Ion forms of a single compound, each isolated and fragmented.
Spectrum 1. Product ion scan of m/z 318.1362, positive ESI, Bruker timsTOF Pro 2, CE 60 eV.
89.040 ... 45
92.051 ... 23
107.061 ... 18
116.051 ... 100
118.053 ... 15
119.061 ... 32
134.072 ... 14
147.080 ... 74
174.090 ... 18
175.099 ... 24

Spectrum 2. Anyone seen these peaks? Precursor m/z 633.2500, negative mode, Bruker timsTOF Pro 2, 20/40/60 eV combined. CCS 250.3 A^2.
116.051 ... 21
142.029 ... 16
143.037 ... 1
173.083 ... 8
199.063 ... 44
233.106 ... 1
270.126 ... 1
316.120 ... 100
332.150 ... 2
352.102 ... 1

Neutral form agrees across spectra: 317.1289 from 318.1362 as [M+H]+; 317.1286 from 633.2500 as [2M-H]-.
- What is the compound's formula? C18H15N5O
- Which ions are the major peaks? from the [2M-H]- precursor, 316.120 C18H14N5O-; 199.063 C10H7N4O-; 173.083 C9H9N4-; 142.029 C9H4NO-; 116.051 C8H6N-
- Can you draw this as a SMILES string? c1(CC(=O)Nc2cccc(-c3n[nH]c(C)n3)c2)ccc(C#N)cc1
